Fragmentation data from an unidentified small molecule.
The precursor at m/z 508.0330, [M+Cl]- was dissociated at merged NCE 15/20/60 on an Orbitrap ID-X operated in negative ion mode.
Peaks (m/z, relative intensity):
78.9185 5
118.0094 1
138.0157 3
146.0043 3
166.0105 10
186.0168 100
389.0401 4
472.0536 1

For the [M+Cl]- case the neutral comes to 508.0330 - 34.9694 = 473.0636 Da.
208 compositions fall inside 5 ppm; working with C20H13F6N3O2S (+0.7 ppm; RDBE 13).
Peak-by-peak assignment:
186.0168 C8H3F3NO-, loss of C12H10ClF3N2OS
166.0105 C8H2F2NO-, loss of C12H11ClF4N2OS
146.0043 C8HFNO-, loss of C12H12ClF5N2OS
138.0157 C7H2F2N-, loss of C13H11ClF4N2O2S
The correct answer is Monepantel, C20H13F6N3O2S, SMILES CC(C#N)(COc1cc(C#N)ccc1C(F)(F)F)NC(=O)c1ccc(SC(F)(F)F)cc1.
